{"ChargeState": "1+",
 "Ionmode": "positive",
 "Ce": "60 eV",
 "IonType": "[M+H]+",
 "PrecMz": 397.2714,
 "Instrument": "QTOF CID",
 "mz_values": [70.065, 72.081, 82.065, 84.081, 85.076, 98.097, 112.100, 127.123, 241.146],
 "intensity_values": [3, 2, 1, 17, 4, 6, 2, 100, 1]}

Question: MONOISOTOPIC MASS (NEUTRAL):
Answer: 396.2638
Question: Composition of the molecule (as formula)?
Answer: C22H32N6O
Question: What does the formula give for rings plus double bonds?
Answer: 10
Question: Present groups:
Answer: amide; secondary amine; tertiary amine; pyridine; piperazine; pyrazole
Question: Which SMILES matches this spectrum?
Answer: CC1(C)Cc2c(cnn2-c2ccncc2)CN(C(=O)C(C)(C)N2CCNCC2)C1
